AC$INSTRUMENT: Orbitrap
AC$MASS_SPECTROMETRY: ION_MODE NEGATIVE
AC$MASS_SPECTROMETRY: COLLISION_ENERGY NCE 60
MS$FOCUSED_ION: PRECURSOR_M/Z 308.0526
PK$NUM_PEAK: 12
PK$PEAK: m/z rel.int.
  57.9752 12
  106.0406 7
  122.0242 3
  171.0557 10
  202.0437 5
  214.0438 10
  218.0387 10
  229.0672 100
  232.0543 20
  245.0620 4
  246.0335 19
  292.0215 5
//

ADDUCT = [M-H]-
FORMULA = C13H15N3O2S2
SMILES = Cc1cnc(SC)nc1Nc1ccc(S(C)(=O)=O)cc1
